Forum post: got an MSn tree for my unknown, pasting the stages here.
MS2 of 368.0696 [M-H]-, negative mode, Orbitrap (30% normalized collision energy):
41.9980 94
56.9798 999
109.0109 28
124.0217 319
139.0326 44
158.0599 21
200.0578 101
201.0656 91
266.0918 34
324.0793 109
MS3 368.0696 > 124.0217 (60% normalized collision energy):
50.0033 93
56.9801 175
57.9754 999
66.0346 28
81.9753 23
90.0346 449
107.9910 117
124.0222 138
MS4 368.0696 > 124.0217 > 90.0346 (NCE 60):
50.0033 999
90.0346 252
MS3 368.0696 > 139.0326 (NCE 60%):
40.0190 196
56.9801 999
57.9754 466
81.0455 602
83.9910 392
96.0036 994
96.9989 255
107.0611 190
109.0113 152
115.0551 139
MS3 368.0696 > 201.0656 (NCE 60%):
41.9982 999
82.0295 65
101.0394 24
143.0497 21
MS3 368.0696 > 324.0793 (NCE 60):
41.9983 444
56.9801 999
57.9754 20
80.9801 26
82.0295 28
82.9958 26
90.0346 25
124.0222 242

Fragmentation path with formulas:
C18H14N3O4S- -(C12H8N2O4)-> C6H6NS- -(H2S)-> C6H4N-
C18H14N3O4S- -(C12H7NO4)-> C6H7N2S-
C18H14N3O4S- -(C7H5NO2S)-> C11H9N2O2-
C18H14N3O4S- -(CO2)-> C17H14N3O2S-
{"formula": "C18H15N3O4S", "smiles": "CC(=NNC(=O)c1c(-c2ccccc2)noc1C)c1ccc(C(=O)O)s1"}
